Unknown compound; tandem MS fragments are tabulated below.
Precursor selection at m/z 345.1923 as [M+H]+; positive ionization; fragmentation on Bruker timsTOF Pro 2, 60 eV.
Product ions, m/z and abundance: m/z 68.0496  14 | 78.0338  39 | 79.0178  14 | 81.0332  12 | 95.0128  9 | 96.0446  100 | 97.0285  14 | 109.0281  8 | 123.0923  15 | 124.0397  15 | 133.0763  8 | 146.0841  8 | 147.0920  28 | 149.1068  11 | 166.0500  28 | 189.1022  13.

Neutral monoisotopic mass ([M+H]+): 345.1923 - 1.0073 = 344.1850 Da
Neutral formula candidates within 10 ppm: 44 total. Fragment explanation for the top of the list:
C18H24N4O3 +0.5 ppm, 100%
C15H25FN4O4 -2.8 ppm, 96%
C13H25ClN8O +3.0 ppm, 96%
C12H25N8O2P +3.5 ppm, 100%
C11H21FN10O2 +5.0 ppm, 100%
Rather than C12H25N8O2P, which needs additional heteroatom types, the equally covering C18H24N4O3 is selected (+0.5 ppm, RDBE 9).
Observed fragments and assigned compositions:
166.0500 C8H8NO3+, loss of C10H17N3
147.0920 C9H11N2+, loss of C9H14N2O3
124.0397 C6H6NO2+, loss of C12H19N3O
123.0923 C7H11N2+, loss of C11H14N2O3
97.0285 C5H5O2+, loss of C13H20N4O
96.0446 C5H6NO+, loss of C13H19N3O2
79.0178 C5H3O+, loss of C13H22N4O2
78.0338 C5H4N+, loss of C13H21N3O3
68.0496 C4H6N+, loss of C14H19N3O3
The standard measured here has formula C18H24N4O3 and structure O=C(C)NCc1ccc(C(=O)N2CCCC2c2c(C)nn(C)c2C)o1.
